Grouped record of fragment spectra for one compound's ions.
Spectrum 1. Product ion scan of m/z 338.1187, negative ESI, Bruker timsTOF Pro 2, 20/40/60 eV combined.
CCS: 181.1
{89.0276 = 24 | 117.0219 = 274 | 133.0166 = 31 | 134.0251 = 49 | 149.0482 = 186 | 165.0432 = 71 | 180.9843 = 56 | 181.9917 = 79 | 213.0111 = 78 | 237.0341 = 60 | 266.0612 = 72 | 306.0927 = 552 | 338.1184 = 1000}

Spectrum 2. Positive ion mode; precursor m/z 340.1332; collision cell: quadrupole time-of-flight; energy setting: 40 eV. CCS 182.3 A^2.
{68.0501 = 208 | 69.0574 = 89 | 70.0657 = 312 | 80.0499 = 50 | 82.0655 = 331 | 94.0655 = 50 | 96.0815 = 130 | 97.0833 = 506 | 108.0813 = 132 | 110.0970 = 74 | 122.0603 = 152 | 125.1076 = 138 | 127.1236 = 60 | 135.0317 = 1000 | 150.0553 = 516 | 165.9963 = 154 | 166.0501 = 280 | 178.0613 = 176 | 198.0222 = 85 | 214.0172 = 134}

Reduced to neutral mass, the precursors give 339.1260 from 338.1187 as [M-H]-; 339.1259 from 340.1332 as [M+H]+.
formula: C15H21N3O4S
fragments: from the [M-H]- precursor, 306.0927 C14H16N3O3S-; 213.0111 C11H5N2OS-; 181.9917 C7H4NO3S-; 149.0482 C8H7NO2-; 117.0219 C7H3NO-
smiles: C(=O)(Nc1ccc(S(=O)(=O)N(C2CC2)C2CCNC2)cc1)OC
